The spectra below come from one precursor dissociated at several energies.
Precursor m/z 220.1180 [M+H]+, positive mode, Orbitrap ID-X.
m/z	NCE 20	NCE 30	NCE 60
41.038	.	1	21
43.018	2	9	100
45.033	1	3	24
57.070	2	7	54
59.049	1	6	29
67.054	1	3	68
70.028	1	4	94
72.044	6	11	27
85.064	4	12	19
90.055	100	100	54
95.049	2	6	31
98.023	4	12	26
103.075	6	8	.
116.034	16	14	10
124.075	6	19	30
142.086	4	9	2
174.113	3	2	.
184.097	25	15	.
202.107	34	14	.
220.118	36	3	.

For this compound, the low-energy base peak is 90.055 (C3H8NO2+) and the high-energy base peak is 43.018 (C2H3O+).
Question: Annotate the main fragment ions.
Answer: 202.107 C9H16NO4+, 184.097 C9H14NO3+, 124.075 C7H10NO+, 116.034 C4H6NO3+, 98.023 C4H4NO2+, 95.049 C6H7O+, 90.055 C3H8NO2+, 85.064 C5H9O+
Question: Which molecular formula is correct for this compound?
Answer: C9H17NO5
Question: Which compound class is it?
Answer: Organooxygen compounds / Alcohols and polyols
Question: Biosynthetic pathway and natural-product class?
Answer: Amino acids and Peptides > Small peptides
Question: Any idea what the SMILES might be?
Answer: C(O)(C(=O)NCCC(=O)O)C(C)(C)CO
Question: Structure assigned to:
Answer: pantothenic acid
Question: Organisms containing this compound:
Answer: Caenorhabditis elegans
